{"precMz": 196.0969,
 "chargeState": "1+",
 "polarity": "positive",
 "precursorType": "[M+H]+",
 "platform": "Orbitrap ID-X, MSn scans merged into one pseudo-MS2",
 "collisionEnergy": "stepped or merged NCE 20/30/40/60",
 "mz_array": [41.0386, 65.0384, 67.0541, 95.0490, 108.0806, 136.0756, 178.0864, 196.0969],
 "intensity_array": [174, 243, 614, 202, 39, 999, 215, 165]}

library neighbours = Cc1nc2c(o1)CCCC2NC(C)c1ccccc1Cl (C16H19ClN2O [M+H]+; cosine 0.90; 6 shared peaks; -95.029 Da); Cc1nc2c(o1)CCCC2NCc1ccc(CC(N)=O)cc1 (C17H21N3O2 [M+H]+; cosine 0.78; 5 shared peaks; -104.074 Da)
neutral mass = 195.0895
candidate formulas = C10H13NO3 (+0.4 ppm), C8H15F2NS (+1.5 ppm), C5H14ClN5O (+4.8 ppm)
formula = C10H13NO3
smiles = C(C(=O)O)C1CCCc2oc(C)nc21
